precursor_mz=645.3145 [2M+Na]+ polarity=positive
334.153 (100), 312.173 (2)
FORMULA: C18H21N3O2
FRAGMENTS: 334.153 C18H21N3NaO2+
INSTRUMENT: Bruker timsTOF Pro 2
COLLISION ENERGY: 20/40/60 eV combined
CCS: 256.9
